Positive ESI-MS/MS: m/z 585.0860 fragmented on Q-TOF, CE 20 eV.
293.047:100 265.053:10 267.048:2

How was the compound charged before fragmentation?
[2M+H]+
MolecularFormula:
C9H13ClN4O3S
